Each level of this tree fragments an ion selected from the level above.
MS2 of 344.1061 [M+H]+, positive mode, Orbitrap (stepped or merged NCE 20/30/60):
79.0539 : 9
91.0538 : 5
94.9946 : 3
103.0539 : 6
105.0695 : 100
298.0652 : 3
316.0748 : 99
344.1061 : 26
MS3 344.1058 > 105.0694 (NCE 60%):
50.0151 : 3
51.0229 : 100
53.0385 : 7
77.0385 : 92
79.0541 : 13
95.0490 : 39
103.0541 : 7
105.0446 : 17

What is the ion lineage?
C17H18N3O3S+ -(C9H9N3O3S)-> C8H9+
Based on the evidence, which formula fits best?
C17H17N3O3S
Predicted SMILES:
Cc1sc(C(=O)OCC)c2nnn(CCc3ccccc3)c(=O)c12
